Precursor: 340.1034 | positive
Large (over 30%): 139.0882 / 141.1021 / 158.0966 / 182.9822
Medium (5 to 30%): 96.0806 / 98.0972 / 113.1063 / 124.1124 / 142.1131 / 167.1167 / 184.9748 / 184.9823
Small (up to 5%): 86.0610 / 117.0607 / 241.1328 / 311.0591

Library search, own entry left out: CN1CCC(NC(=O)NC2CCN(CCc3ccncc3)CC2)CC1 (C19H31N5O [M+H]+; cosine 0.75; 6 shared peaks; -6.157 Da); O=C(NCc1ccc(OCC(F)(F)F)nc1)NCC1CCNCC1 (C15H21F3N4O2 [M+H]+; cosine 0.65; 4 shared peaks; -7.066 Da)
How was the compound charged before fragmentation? [M+H]+
Neutral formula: C15H22BrN3O
Fragment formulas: 141.1021 C7H13N2O+, 113.1063 C6H13N2+, 98.0972 C6H12N+, 96.0806 C6H10N+, 86.0610 C4H8NO+
Best-matching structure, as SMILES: Cc1cccc(CNC(=O)NC2CCN(C)CC2)c1Br
Instrument: Bruker timsTOF Pro 2
CE: 40 eV
Collision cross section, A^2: 176.9
